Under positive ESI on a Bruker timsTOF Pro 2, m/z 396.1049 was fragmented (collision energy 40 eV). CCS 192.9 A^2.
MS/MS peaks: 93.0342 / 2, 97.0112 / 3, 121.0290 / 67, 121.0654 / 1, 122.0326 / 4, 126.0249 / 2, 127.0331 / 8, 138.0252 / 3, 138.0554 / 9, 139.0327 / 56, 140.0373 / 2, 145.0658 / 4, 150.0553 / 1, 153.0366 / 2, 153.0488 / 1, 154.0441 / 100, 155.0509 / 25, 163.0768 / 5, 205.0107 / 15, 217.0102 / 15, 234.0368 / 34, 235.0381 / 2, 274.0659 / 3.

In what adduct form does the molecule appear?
[M+H]+
What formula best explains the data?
C17H21N3O4S2
Translate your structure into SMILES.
CC(C)Oc1ccccc1C(=O)N1CCc2nc(NS(C)(=O)=O)sc2C1
